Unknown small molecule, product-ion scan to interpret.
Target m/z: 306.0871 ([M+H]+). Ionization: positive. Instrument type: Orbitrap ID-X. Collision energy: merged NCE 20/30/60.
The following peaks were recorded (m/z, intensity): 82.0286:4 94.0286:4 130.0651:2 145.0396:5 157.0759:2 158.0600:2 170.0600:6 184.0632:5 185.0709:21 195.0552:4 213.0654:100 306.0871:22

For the [M+H]+ case the neutral comes to 306.0871 - 1.0073 = 305.0798 Da.
The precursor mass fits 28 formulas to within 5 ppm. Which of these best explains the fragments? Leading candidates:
C17H11N3O3 -0.7 ppm, 100%
C12H12ClN7O +2.1 ppm, 100%
C10H8FN9O2 +4.3 ppm, 100%
C14H12FN3O4 -4.5 ppm, 100%
Tie-break: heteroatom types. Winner C17H11N3O3 (-0.7 ppm, RDBE 14); runner-up C12H12ClN7O needs more element kinds.
Interpretation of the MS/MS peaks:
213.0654 C12H9N2O2+, loss of C5H3NO
195.0552 C12H7N2O+, loss of C5H5NO2
185.0709 C11H9N2O+, loss of C6H3NO2
184.0632 C11H8N2O+, loss of C6H4NO2
145.0396 C8H5N2O+, loss of C9H7NO2
94.0286 C5H4NO+, loss of C12H8N2O2
Portions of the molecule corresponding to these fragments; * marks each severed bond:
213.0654 *n1c(-c2ccco2)nc2ccccc2c1=O
145.0396 *c1nc2ccccc2c(=O)n1*
94.0286 *N=Cc1ccco1
So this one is 2-(2-furyl)-3-[(2-furylmethylene)amino]-4(3H)-quinazolinone, C17H11N3O3, with SMILES O=c1c2ccccc2nc(-c2ccco2)n1N=Cc1ccco1.
